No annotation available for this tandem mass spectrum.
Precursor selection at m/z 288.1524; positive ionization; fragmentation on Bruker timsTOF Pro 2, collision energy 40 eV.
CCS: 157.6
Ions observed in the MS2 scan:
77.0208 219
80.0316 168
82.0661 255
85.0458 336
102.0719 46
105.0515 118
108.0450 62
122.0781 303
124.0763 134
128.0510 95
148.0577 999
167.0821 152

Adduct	[M+H]+
Formula	C13H19F2N3O2
Groups	urea, pyrrolidine
Smiles	Cc1onc(C)c1CCNC(=O)N1CCCC1C(F)F
